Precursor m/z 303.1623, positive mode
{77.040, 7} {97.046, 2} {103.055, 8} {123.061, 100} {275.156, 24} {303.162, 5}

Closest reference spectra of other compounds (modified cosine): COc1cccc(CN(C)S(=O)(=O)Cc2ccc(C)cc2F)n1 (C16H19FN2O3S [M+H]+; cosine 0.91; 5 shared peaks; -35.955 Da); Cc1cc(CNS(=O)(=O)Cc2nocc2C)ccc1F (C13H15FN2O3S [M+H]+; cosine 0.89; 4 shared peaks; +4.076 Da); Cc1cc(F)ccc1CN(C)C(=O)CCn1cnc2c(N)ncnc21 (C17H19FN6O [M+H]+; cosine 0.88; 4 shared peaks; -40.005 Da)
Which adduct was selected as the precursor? [M+H]+
Candidate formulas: C8H21ClF2N8 (+1.5 ppm), C16H19FN4O (+2.4 ppm), C16H22N4S (-4.9 ppm); 23 CHNOPSFCl formulas within 10 ppm
Elemental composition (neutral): C16H19FN4O
Exercise: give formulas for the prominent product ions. 123.061 C8H8F+
Connectivity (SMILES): C1CC(C(=O)N(C)Cc2ccc(F)c(C)c2)Cc2nn[nH]c21
Instrument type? Bruker timsTOF Pro 2
Which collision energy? 20/40/60 eV combined
CCS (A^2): 175.6
